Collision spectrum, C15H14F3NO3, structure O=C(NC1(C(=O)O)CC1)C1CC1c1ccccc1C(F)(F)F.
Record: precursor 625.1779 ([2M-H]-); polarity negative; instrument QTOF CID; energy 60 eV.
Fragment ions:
tall (> 30 %): 268.096 [C14H13F3NO-] / 312.085 [C15H13F3NO3-] | medium (5–30 %): 68.995 [CF3-] / 145.027 [C7H4F3-] / 228.084 [C14H11FNO-] | short (≤ 5 %): 100.039 [C4H6NO2-] / 159.043 [C8H6F3-] / 180.081 [C13H10N-]
Ion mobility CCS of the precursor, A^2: 231.5
